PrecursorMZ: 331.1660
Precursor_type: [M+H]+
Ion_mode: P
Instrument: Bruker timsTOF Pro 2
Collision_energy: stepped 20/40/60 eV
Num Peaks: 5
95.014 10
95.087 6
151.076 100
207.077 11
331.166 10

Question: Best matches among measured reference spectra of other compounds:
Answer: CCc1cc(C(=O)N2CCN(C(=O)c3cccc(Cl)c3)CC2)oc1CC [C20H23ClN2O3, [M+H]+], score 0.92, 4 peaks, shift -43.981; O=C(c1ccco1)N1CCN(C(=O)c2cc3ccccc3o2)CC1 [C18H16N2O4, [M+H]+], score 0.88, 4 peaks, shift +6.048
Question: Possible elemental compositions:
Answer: C18H22N2O4 (+2.3 ppm), C10H26N4O6S (+4.3 ppm), C13H23ClN6O2 (+4.9 ppm); 48 CHNOPSFCl formulas within 10 ppm
Question: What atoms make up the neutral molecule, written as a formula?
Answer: C18H22N2O4
Question: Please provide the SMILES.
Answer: CCc1cc(C(=O)N2CCN(C(=O)c3ccco3)CC2)oc1CC
Question: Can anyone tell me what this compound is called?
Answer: 1-(4,5-diethylfuran-2-carbonyl)-4-(furan-2-carbonyl)piperazine
